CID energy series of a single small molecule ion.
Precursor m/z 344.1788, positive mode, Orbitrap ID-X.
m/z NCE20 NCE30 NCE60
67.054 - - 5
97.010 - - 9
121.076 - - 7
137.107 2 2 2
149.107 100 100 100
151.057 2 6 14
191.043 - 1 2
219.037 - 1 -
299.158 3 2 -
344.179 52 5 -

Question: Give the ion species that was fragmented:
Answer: [M+H]+
Question: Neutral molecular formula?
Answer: C19H25N3OS
Question: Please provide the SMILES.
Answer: Cn1nc(CNC(=O)C2(c3cccs3)CCCC2)c2c1CCCC2
